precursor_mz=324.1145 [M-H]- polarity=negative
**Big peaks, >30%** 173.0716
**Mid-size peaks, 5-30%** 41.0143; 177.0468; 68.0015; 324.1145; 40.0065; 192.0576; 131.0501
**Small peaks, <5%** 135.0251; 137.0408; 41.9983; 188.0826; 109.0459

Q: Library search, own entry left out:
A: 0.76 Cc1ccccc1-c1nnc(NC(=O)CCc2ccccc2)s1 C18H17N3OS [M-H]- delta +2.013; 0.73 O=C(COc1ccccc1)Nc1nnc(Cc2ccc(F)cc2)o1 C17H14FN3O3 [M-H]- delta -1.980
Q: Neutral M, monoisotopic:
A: 325.1227
Q: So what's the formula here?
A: C18H16FN3O2
Q: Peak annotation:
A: 192.0576 C9H7FN3O-; 177.0468 C9H6FN2O-; 131.0501 C9H7O-; 68.0015 C2N2O-; 41.0143 CHN2-; 40.0065 CN2-
Q: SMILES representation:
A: Cc1ccc(CC(=O)Nc2nnc(Cc3ccc(F)cc3)o2)cc1
Q: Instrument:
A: Orbitrap ID-X, MSn scans merged into one pseudo-MS2
Q: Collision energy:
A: stepped or merged NCE 20/30/40/60
